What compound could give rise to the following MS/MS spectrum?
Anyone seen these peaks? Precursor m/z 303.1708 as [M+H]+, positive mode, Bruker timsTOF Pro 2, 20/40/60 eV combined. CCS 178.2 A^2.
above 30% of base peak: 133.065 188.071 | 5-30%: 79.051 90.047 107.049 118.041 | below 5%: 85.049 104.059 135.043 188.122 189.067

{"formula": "C17H22N2O3", "smiles": "COc1ccc(-c2cnc(CN3CCOCC3(C)C)o2)cc1"}
